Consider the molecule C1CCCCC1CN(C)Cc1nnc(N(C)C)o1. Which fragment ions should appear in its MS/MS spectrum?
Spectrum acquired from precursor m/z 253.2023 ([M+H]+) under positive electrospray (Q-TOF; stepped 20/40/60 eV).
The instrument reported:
mass/charge	72.0454	97.1019	126.0670	140.1441	253.2030
RA	5	5	22	100	2
annotation	-	C7H13+	C5H8N3O+	C9H18N+	C13H25N4O+
CCS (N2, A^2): 165.7
